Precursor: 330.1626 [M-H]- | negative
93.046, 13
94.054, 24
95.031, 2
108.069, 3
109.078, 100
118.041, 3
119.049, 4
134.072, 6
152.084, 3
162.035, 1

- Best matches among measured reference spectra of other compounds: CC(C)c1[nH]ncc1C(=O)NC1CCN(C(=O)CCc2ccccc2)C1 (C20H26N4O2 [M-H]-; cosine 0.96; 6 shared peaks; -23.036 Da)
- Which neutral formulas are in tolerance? C10H24ClF2N7O (0.0 ppm), C18H22FN3O2 (+0.8 ppm), C12H24F3N3O4 (-6.1 ppm), C16H21F4N3 (+8.2 ppm), C14H18FN9 (+8.9 ppm); 34 CHNOPSFCl formulas within 10 ppm
- Neutral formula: C18H22FN3O2
- Give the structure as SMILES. C(C)(C)c1nc(C(=O)NC2(c3ccc(F)cc3)CCOCC2)c[nH]1
- MS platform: Bruker timsTOF Pro 2
- Which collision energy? 60 eV
- Collision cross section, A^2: 183.2
